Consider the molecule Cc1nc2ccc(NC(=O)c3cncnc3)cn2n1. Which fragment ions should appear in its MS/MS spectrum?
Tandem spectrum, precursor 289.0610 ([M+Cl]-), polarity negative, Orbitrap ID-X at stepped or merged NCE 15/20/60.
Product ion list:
41.9980/0.03 CNO-,79.0296/0.33 C4H3N2-,122.0354/0.02 C5H4N3O-,147.0670/0.03 C7H7N4-,173.0461/0.08 C8H5N4O-,253.0844/1.00 C12H9N6O-
